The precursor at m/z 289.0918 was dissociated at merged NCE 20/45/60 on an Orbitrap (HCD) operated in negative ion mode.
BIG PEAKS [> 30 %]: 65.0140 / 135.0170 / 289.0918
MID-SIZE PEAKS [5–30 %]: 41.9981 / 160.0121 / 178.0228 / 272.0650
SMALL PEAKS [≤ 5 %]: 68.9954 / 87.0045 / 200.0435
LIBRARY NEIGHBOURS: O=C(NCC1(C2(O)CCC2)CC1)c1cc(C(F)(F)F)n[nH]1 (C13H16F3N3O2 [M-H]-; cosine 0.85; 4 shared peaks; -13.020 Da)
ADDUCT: [M-H]-
CANDIDATE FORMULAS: C11H13F3N4O2 (+0.1 ppm), C11H21F3OS2 (+1.7 ppm), C12H18O8 (-3.8 ppm), C15H21Cl2F (-4.7 ppm); 20 CHNOPSFCl formulas within 5 ppm
FORMULA: C11H13F3N4O2
DIAGNOSTIC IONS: 41.9981 = cyanate
GROUPS: amide; piperidine; pyrazole; trifluoromethyl
SMILES: NC(=O)C1CCCN(C(=O)c2cc(C(F)(F)F)[nH]n2)C1
